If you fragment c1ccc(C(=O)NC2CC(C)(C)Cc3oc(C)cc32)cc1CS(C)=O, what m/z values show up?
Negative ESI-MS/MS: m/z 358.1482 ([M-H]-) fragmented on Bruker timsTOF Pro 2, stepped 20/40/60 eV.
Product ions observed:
strong [above 30% of base peak]: 295.158
medium [5-30%]: 133.053, 308.166, 358.149
